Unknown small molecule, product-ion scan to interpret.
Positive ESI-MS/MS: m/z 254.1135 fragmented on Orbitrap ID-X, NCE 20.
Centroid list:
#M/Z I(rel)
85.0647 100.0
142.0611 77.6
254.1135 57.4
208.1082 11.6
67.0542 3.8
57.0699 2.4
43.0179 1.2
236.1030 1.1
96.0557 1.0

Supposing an [M+H]+ ion, M works out to 254.1135 - 1.0073 = 253.1062 Da.
With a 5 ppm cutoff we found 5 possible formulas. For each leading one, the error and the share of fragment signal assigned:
C11H15N3O4 -0.1 ppm, 100%
C9H17F2N3OS +0.7 ppm, 55%
C6H16ClN7O2 +3.3 ppm, 60%
C8H16FN3O5 -4.6 ppm, 60%
Given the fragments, C11H15N3O4 is the most plausible formula (-0.1 ppm; RDBE 6).
Candidate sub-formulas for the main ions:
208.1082 C10H14N3O2+, loss of formic acid (or H2O + CO) (CH2O2)
142.0611 C5H8N3O2+, loss of C6H8O2
85.0647 C5H9O+, loss of C6H7N3O3
67.0542 C5H7+, loss of C6H9N3O4
Parts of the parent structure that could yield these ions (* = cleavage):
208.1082 *Cn1cc(NC(=O)C2CCCCO2)cn1
142.0611 *Nc1cnn(CC(=O)O)c1
85.0647 *C1CCCCO1
Everything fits O=C(O)Cn1cc(NC(=O)C2CCCCO2)cn1, a C11H15N3O4 molecule.
